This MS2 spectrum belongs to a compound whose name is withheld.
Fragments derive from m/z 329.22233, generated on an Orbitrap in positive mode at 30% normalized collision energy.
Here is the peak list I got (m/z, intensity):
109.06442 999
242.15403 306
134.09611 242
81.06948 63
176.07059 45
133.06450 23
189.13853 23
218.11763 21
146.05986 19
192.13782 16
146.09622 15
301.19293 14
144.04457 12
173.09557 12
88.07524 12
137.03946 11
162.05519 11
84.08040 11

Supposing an [M+H]+ ion, M works out to 329.22233 - 1.0073 = 328.2151 Da.
At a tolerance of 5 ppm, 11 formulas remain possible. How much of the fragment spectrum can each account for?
C20H28N2O2 -0.1 ppm, 99%
C17H29FN2O3 -3.6 ppm, 73%
C13H25FN8O +4.6 ppm, 93%
C13H25FN8O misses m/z 176.07059; C20H28N2O2 gets it as C10H10NO2+.
Formula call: C20H28N2O2 | -0.1 ppm | RDBE 8
Assign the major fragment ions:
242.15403 C16H20NO+, loss of morpholine (C4H9NO)
176.07059 C10H10NO2+, loss of C10H19N
134.09611 C9H12N+, loss of C11H17NO2
109.06442 C7H9O+, loss of C13H20N2O
81.06948 C6H9+, loss of C14H20N2O2
Parts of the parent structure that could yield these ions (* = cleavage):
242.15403 *C(CNC(=O)C1C2CCCC21)c1cccc(C)c1
134.09611 *NCC(*)c1cccc(C)c1
109.06442 *C(=O)C1C2CCCC21
81.06948 *C1C2CCCC12
Correct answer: c1cc(C)cc(C(CNC(=O)C2C3CCCC32)N2CCOCC2)c1 with formula C20H28N2O2
